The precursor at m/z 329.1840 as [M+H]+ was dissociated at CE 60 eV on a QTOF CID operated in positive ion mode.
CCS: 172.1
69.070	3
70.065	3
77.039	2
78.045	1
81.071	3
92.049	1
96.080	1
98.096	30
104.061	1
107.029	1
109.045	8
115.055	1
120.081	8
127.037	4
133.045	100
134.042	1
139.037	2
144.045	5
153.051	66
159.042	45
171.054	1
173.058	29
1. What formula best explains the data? C17H23F3N2O
2. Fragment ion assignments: 173.058 C9H8F3+, 159.042 C8H6F3+, 153.051 C9H7F2+, 133.045 C9H6F+, 98.096 C6H12N+
3. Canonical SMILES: CC1CC(N)CCN1C(=O)CC(C)c1cccc(C(F)(F)F)c1
